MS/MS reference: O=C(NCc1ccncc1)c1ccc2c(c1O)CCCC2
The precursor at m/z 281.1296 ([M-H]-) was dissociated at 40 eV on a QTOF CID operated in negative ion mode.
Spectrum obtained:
m/z | 78.0358 | 105.0459 | 119.0503 | 145.0658 | 146.0737 | 147.0819 | 156.0822 | 172.0768 | 175.0771 | 207.0916 | 235.0878 | 261.1025 | 263.1199 | 281.1308
height | 53 | 26 | 225 | 53 | 66 | 1000 | 35 | 105 | 189 | 39 | 93 | 30 | 485 | 429
annotation | C5H4N- | C6H5N2- | C8H7O- | C10H9O- | C10H10O- | C10H11O- | C11H10N- | C11H10NO- | C11H11O2- | C14H11N2- | C15H11N2O- | - | C17H15N2O- | C17H17N2O2-
CCS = 173.0
